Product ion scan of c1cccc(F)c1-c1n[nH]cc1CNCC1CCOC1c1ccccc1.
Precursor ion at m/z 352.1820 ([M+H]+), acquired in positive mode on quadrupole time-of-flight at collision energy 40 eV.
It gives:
128.0503 -- 2.5
148.0565 -- 19.5
155.0611 -- 2.2
158.0407 -- 9.7
175.0675 -- 100.0
